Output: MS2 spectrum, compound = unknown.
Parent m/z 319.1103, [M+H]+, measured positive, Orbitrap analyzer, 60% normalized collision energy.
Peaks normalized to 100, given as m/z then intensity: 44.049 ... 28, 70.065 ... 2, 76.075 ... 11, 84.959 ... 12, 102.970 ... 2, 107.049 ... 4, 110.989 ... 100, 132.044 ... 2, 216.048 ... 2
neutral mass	318.1038
precursor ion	C16H19N2O3S+
fragments	110.989 C5H3OS+, 76.075 C3H10NO+, 44.049 C2H6N+
formula	C16H18N2O3S
rdbe	9
groups	amide, methoxy, benzene ring, thiophene
smiles	COCCNC(=O)Cc1ccc(NC(=O)c2ccsc2)cc1
